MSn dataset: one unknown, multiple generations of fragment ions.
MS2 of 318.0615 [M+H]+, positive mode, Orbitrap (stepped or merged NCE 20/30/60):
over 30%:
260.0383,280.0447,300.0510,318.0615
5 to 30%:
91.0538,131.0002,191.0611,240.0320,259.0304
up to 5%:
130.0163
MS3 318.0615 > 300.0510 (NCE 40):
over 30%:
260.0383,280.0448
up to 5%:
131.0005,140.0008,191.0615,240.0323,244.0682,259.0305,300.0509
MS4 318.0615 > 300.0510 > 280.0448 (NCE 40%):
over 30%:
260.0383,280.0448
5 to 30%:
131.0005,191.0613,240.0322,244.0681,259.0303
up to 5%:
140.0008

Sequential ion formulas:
C13H12ClF3N3O+ -(H2O)-> C13H10ClF3N3+ -(FH)-> C13H9ClF2N3+
Q: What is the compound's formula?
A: C13H11ClF3N3O
Q: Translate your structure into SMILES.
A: OC(CNc1ncc(Cl)cn1)(c1ccccc1)C(F)(F)F
Q: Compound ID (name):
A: 3-[(5-Chloropyrimidin-2-yl)amino]-1,1,1-trifluoro-2-phenylpropan-2-ol
